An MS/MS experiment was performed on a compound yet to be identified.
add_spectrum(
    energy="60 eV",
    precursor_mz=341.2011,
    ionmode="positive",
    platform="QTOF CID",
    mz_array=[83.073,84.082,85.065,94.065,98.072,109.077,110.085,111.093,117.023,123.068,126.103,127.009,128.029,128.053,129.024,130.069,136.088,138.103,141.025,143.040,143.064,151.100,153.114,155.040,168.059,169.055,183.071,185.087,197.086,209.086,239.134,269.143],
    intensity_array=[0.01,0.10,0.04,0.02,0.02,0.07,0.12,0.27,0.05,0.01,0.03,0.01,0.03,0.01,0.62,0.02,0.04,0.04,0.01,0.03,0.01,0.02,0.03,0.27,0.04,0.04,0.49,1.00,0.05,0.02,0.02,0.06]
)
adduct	[M+H]+
formula	C16H28N4O2S
smiles	CCC(O)CSc1nnc(N2CCCCC2)n1CC1CCCO1
